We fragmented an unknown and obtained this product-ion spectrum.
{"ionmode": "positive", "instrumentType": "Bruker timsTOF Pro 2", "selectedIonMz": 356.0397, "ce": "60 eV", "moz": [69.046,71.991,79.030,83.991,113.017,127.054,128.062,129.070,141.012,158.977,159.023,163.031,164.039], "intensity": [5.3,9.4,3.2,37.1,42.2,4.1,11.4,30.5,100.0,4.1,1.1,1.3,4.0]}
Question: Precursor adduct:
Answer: [M+H]+
Question: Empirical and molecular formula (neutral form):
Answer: C15H15Cl2N3OS
Question: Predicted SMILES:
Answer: n1c(C(=O)N2CCc3cc(Cl)c(Cl)cc3C2C)csc1NC
